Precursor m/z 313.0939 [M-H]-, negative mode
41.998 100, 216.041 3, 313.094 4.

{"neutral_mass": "314.1015", "formula": "C15H14N4O4", "precursor_ion": "C15H13N4O4-", "diagnostic_ions": "41.998 = cyanate", "smiles": "O=C1CC2(CN1)CN(C(=O)c1ccc(-c3noc(=O)[nH]3)cc1)C2", "instrument": "Orbitrap ID-X", "collision_energy": "NCE 45%"}
